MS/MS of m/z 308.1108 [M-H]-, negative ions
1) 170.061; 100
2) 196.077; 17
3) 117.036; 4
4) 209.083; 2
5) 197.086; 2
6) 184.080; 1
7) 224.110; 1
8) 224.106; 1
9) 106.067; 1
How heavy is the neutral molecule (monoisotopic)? 309.1176. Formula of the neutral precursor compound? C16H17F2NO3. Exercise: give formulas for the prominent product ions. 196.077 C13H10NO-, 170.061 C11H8NO-. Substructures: carboxylic acid, tertiary amine, benzene ring, furan. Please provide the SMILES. O=C(O)c1oc2ccccc2c1CN(CC(F)F)C1CCC1. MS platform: Bruker timsTOF Pro 2. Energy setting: 40 eV. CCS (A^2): 170.7.
